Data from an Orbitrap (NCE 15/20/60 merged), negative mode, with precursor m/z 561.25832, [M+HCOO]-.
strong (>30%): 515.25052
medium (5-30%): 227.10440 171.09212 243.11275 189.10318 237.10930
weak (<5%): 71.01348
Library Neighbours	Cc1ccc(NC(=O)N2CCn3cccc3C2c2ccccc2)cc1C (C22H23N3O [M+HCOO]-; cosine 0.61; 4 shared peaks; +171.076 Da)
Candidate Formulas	C29H35F3N2O3 (+0.3 ppm), C22H41ClF3N4O2P (-1.3 ppm), C29H41ClN2O2S (+4.6 ppm); 117 CHNOPSFCl formulas within 5 ppm
Formula	C29H35F3N2O3
Precursor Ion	C30H36F3N2O5-
Neutral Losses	CH2O2 (formic acid from the adduct) to 515.25052
Class	Benzenoids > Benzene and substituted derivatives > Trifluoromethylbenzenes
Smiles	CCc1cc(C(C)=NOCc2ccc(C3CCCCC3)c(C(F)(F)F)c2)ccc1CN1CC(C(=O)O)C1
Name	Siponimod
